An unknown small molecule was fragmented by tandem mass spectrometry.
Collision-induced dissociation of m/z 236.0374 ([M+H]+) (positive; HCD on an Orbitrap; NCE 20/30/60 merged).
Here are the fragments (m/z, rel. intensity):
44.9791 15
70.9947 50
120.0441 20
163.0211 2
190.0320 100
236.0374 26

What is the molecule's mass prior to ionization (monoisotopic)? 235.0303. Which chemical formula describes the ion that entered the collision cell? C11H10NO3S+. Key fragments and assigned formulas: 190.0320 C10H8NOS+. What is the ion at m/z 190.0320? C10H8NOS+. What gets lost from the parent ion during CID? CH2O2 (formic acid (or H2O + CO)) to 190.0320. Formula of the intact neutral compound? C11H9NO3S. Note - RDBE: 8. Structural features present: carboxylic acid, phenol, benzene ring, thiazole. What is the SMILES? C(=O)(O)Cc1csc(-c2ccc(O)cc2)n1.
